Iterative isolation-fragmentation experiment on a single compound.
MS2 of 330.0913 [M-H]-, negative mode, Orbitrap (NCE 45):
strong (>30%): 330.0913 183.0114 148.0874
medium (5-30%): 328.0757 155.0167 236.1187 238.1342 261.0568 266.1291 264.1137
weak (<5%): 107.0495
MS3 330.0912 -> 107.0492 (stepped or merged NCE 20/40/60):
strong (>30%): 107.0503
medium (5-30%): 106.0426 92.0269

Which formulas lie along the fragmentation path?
C16H16N3O3S- -(C11H11O3S)-> C5H5N3-
1. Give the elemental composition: C16H17N3O3S
2. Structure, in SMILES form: O=S(=O)(Nc1cnc(CC2CC2)nc1)c1ccc2c(c1)COC2
